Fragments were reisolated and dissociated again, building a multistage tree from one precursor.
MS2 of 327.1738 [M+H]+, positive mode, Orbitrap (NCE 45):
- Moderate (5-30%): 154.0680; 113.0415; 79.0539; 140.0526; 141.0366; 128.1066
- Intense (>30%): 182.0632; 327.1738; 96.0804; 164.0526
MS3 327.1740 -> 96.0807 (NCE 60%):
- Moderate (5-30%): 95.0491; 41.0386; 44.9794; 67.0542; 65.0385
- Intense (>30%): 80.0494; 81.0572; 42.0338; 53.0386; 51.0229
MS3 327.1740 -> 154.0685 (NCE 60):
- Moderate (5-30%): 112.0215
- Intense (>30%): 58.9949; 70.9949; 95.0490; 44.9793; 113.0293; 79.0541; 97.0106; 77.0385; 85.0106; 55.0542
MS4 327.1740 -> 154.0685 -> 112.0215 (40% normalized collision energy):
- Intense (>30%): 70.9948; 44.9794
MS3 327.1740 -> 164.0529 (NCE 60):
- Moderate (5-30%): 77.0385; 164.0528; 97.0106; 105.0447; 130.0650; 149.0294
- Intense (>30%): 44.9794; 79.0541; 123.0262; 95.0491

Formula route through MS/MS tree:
C16H27N2O3S+ -(C10H17NO3S)-> C6H10N+
C16H27N2O3S+ -(C8H15NO3)-> C8H12NS+ -(C3H6)-> C5H6NS+
C16H27N2O3S+ -(C7H17NO3)-> C9H10NS+
- What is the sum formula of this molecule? C16H26N2O3S
- Give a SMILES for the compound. COCC1(O)CCN(C(=O)c2sc(C)nc2CC(C)C)CC1
